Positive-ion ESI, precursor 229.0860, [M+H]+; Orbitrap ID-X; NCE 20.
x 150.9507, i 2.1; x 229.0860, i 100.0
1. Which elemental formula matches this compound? C14H12O3
2. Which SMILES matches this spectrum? CC1(C)C=Cc2cc3ccc(=O)oc3cc2O1
3. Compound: Xanthyletin
